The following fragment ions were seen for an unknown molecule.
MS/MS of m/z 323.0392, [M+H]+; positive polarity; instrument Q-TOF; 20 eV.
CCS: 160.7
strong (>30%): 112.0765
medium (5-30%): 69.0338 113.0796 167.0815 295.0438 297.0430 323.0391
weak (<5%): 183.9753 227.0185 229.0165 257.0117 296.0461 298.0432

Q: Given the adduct [M+H]+, what is the neutral mass? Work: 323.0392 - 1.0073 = 322.0319 Da.
Allowing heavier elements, C14H15BrN2O2 fits at +0.7 ppm (RDBE 8).
Interpreting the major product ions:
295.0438 C13H16BrN2O+, loss of carbon monoxide (CO)
167.0815 C8H11N2O2+, loss of C6H5Br
112.0765 C6H10NO+, loss of C8H6BrNO
69.0338 C4H5O+, loss of C10H11BrN2O
Each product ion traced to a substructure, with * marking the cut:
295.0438 *NCCN(C(=O)C1CC1)C(*)c1ccccc1Br
167.0815 *C1C(=O)NCCN1C(=O)C1CC1
112.0765 *CCN(*)C(=O)C1CC1
69.0338 *C(=O)C1CC1
Conclusion: 3-(2-bromophenyl)-4-cyclopropanecarbonylpiperazin-2-one, C14H15BrN2O2, O=C1NCCN(C(=O)C2CC2)C1c1ccccc1Br.
